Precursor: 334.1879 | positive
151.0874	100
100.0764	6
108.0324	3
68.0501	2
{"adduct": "[M+H]+", "candidate_formulas": "C11H26F3N5OS (-1.2 ppm), C16H23N5O3 (+1.6 ppm), C14H22F3N5O (+8.9 ppm); 23 CHNOPSFCl formulas within 10 ppm", "formula": "C16H23N5O3", "fragments": "151.0874 C8H11N2O+, 100.0764 C5H10NO+", "smiles": "COC1CC(c2nc(C)no2)N(C(=O)c2cc(CC(C)C)n[nH]2)C1", "instrument": "Bruker timsTOF Pro 2", "collision_energy": "40 eV", "ccs": "181.4"}
